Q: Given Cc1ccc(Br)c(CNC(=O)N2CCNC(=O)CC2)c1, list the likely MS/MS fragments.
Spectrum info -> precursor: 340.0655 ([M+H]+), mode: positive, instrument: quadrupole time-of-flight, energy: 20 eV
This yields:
S (30-100%)	86.0609 / 115.0875 / 182.9808
M (5-30%)	73.0775
W (0-5%)	97.0753 / 98.0604 / 99.0563
CCS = 164.4
